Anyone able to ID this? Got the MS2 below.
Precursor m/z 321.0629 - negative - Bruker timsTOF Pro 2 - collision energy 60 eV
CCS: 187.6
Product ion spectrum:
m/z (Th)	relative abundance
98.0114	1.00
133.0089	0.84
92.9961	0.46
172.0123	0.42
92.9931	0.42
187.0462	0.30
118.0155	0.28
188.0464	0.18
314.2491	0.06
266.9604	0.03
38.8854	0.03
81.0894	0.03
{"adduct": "[M-H]-", "neutral_mass": "322.0696", "precursor_ion": "C13H13ClF3N2O2-", "formula": "C13H14ClF3N2O2", "smiles": "CC(C)C(NC(=O)c1ccc(Cl)c(C(F)(F)F)c1)C(N)=O"}
